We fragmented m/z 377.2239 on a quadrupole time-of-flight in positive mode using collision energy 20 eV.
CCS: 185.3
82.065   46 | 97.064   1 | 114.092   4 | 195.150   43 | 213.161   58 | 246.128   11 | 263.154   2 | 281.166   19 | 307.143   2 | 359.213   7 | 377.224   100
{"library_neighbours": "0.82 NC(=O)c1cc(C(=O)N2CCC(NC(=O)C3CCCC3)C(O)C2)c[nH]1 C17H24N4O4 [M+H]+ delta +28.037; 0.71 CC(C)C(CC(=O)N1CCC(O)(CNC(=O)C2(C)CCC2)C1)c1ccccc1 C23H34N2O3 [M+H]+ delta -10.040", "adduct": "[M+H]+", "candidate_formulas": "C21H29FN2O3 (+1.1 ppm), C19H31F3N2S (+1.6 ppm), C19H26F2N6 (-5.5 ppm), C19H37O3PS (-9.2 ppm); 45 CHNOPSFCl formulas within 10 ppm", "formula": "C21H29FN2O3", "groups": "amide; alcohol; benzene ring; pyrrolidine; aryl fluoride", "smiles": "CC(CC(=O)N1CCC(O)(CNC(=O)CC2(C)CC2)C1)c1cccc(F)c1"}
